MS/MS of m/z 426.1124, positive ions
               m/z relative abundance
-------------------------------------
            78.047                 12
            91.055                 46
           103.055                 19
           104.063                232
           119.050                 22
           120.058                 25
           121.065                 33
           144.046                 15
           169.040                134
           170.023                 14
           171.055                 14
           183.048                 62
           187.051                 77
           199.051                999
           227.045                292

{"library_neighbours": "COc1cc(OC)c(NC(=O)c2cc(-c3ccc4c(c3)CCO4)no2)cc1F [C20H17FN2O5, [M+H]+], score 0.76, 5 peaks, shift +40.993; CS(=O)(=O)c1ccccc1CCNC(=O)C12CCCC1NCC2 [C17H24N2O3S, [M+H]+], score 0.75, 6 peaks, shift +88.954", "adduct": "[M+H]+", "formula": "C21H19N3O5S", "smiles": "CS(=O)(=O)CC(NC(=O)Cn1cnc2c(oc3ccccc32)c1=O)c1ccccc1", "instrument": "Bruker timsTOF Pro 2", "collision_energy": "40 eV", "ccs": "200.7"}
